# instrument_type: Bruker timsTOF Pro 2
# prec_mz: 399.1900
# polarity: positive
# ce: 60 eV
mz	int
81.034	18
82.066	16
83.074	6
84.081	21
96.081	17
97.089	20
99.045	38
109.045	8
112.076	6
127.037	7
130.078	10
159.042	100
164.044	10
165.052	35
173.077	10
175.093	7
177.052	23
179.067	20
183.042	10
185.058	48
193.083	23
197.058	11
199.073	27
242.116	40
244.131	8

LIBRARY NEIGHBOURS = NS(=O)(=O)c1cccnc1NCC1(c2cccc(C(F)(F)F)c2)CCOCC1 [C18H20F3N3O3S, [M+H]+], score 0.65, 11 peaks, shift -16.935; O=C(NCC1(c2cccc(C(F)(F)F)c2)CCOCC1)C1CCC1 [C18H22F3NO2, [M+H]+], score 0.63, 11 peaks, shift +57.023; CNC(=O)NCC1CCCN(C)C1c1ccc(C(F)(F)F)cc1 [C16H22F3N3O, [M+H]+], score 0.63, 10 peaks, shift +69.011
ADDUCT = [M+H]+
FORMULA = C20H25F3N2O3
PRECURSOR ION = C20H26F3N2O3+
FRAGMENTS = 242.116 C13H15F3N+; 185.058 C10H8F3+; 159.042 C8H6F3+
DIAGNOSTIC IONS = 84.081 = tetrahydropyridinium (piperidine type)
GROUPS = carboxylic acid; amide; tertiary amine; benzene ring; piperidine; trifluoromethyl
SMILES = C(=O)(NCC1CCCN(C)C1c1ccc(C(F)(F)F)cc1)C1(C(=O)O)CCC1
